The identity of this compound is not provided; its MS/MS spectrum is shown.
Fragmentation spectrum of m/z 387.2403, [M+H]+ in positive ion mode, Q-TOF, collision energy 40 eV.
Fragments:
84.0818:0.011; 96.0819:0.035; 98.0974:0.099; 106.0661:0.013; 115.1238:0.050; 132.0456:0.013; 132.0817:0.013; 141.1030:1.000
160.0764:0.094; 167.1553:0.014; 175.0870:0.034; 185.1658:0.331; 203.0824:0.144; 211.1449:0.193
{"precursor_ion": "C21H31N4O3+", "fragments": "211.1449 C11H19N2O2+, 185.1658 C10H21N2O+, 141.1030 C7H13N2O+", "formula": "C21H30N4O3", "rdbe": "9", "groups": "amide, lactam, urea, benzene ring, piperidine", "smiles": "CC(C)C(=O)NCC1CCCN(C(=O)NC2CCN(c3ccccc3)C2=O)C1"}
